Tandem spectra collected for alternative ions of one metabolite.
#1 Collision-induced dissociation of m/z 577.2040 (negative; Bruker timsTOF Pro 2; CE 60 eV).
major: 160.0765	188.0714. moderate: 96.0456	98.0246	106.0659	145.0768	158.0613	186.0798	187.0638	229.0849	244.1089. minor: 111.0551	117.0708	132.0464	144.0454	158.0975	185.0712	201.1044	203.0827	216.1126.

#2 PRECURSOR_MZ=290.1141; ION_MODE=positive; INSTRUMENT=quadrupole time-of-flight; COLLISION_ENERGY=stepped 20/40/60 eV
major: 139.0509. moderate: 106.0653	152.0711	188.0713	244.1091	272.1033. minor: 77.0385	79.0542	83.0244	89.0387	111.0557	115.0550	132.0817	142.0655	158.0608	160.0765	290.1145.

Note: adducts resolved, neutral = 289.1056 from 577.2040 as [2M-H]-; 289.1068 from 290.1141 as [M+H]+.
FORMULA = C14H15N3O4
FRAGMENTS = from the [M+H]+ precursor, 272.1033 C14H14N3O3+; 244.1091 C13H14N3O2+; 188.0713 C11H10NO2+; 152.0711 C8H10NO2+; 139.0509 C6H7N2O2+
SMILES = O=C(O)Cc1cccc(NC(=O)CCc2nc(C)no2)c1
